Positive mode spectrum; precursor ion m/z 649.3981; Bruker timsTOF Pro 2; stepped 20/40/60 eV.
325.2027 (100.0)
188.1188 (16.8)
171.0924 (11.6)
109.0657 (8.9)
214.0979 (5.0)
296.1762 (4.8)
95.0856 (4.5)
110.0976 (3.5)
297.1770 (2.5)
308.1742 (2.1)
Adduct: [2M+H]+
Formula: C19H24N4O
Precursor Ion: C38H49N8O2+
Smiles: O=C(NCCc1ccnn1-c1ccccc1)C1NCC12CCCC2
